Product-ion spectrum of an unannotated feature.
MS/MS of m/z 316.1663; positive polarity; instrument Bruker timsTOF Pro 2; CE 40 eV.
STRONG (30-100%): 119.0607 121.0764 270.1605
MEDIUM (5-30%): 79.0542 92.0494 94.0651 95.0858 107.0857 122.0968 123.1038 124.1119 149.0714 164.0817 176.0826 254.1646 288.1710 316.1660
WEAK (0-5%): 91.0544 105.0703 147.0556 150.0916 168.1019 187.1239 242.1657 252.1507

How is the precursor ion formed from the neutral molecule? [M+H]+. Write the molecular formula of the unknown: C17H21N3O3. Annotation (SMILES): O=C(c1ccnc(C2CC2)n1)N1CC2CCCCC2(C(=O)O)C1. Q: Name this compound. rac-(3aR,7aR)-2-(2-cyclopropylpyrimidine-4-carbonyl)-octahydro-1H-isoindole-3a-carboxylic acid.
